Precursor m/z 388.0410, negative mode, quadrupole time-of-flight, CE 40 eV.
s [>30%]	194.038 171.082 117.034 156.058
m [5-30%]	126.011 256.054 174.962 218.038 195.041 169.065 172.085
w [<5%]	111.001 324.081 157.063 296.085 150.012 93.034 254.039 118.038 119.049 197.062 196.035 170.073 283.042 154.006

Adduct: [M-H]-
Neutral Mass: 389.0489
Precursor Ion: C19H15ClNO4S-
Fragments: 174.962 C6H4ClO2S-, 117.034 C8H5O-, 111.001 C6H4Cl-
Formula: C19H16ClNO4S
Rdbe: 12
Groups: amide, benzene ring, furan, aryl chloride
Smiles: O=C(NCc1cc2ccccc2o1)C1(S(=O)(=O)c2ccc(Cl)cc2)CC1
